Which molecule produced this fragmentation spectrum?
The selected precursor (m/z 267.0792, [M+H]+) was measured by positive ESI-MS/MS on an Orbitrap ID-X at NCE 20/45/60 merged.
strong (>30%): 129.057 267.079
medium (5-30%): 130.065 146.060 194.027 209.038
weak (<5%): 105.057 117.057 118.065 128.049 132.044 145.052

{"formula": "C12H14N2O3S", "smiles": "c1ccc2cnccc2c1S(=O)(=O)NCCOC", "name": "N-(2-methoxyethyl)isoquinoline-5-sulfonamide"}
